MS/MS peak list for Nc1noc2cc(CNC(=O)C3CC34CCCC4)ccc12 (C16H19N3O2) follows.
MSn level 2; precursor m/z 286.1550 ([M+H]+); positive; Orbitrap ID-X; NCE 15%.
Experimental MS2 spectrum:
[123.0803,6] <C8H11O+> / [135.0551,2] <C7H7N2O+> / [140.1069,2] <C8H14NO+> / [147.0552,22] <C8H7N2O+> / [164.0818,7] <C8H10N3O+> / [286.1550,100] <C16H20N3O2+>
